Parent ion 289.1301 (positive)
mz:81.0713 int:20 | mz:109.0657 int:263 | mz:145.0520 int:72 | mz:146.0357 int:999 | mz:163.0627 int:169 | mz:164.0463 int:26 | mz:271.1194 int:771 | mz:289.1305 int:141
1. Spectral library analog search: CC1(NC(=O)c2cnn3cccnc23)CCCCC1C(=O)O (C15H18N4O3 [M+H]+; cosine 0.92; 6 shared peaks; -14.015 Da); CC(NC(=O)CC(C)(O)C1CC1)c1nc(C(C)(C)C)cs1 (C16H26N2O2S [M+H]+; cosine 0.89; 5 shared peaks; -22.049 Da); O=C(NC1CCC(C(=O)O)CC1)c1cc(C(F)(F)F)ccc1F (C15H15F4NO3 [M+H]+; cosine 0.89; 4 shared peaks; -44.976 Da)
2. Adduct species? [M+H]+
3. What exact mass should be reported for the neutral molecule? 288.1222
4. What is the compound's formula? C14H16N4O3
5. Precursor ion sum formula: C14H17N4O3+
6. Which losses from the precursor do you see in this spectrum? H2O (water) to 271.1194
7. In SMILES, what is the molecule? O=C(NC1CCCCC1C(=O)O)c1cnn2cccnc12
8. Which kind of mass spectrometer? Bruker timsTOF Pro 2
9. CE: 20 eV
10. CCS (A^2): 162.5
